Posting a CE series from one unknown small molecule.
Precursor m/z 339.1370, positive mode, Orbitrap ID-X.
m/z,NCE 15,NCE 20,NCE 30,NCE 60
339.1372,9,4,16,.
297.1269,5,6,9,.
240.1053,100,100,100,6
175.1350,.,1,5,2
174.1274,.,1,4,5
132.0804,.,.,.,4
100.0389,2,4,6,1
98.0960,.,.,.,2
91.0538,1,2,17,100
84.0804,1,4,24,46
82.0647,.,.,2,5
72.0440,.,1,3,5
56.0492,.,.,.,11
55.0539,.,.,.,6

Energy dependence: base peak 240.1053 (C12H18NO2S+) at low CE -> 91.0538 (C7H7+) at high CE.
Which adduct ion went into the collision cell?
[M+H]+
Anyone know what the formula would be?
C16H22N2O4S
Compound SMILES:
N1(C(=O)CNC(C)=O)CCC(S(=O)(=O)Cc2ccccc2)CC1
